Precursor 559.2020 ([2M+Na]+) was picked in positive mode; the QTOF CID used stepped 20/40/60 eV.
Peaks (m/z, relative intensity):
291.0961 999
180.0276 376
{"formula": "C12H16N2O5", "fragments": "291.0961 C12H16N2NaO5+", "rdbe": "6", "smiles": "COCc1cc(C(=O)N2CCCCC2C(=O)O)no1"}
